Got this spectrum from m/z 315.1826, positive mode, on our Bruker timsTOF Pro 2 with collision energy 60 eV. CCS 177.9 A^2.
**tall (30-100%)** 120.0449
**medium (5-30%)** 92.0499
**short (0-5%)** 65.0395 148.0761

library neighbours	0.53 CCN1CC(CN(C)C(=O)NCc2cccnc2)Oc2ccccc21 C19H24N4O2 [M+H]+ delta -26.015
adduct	[M+H]+
neutral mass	314.1743
candidate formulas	C17H22N4O2 (+3.3 ppm), C9H27ClN8S (-4.7 ppm), C14H28F2O3S (+8.3 ppm), C10H27FN6S2 (+9.7 ppm); 27 CHNOPSFCl formulas within 10 ppm
formula	C17H22N4O2
smiles	Cc1cnn(C2C(O)CC2NC(=O)c2cc[nH]c2C2CCC2)c1
